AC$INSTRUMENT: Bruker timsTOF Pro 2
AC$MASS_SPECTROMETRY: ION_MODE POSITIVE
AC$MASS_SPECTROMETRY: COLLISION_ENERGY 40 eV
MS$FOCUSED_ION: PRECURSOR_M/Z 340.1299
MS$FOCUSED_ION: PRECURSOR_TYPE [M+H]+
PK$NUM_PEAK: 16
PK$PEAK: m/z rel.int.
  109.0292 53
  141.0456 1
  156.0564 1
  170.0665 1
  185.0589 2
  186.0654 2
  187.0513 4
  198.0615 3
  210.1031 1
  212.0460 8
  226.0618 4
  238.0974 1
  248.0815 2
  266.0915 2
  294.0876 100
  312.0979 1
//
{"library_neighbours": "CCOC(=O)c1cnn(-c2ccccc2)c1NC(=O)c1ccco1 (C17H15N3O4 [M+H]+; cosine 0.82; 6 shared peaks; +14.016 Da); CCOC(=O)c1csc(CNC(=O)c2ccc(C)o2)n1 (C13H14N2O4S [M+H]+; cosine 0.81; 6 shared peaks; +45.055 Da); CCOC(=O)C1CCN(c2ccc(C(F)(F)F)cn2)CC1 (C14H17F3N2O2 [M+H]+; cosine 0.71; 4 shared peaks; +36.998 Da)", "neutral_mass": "339.1219", "candidate_formulas": "C11H14F5N7 (-1.4 ppm), C18H17N3O4 (+2.1 ppm), C16H22NO5P (-2.8 ppm), C14H23ClFNO5 (-6.7 ppm), C15H18F5NO2 (-9.3 ppm); 60 CHNOPSFCl formulas within 10 ppm", "formula": "C18H17N3O4", "neutral_losses": "C2H6O (ethanol) to 294.0876", "groups": "ester, amide, benzene ring, furan, pyrazole", "smiles": "CCOC(=O)c1ccn(-c2cccc(NC(=O)c3ccoc3C)c2)n1", "name": "ethyl 1-[3-(2-methylfuran-3-amido)phenyl]-1H-pyrazole-3-carboxylate"}
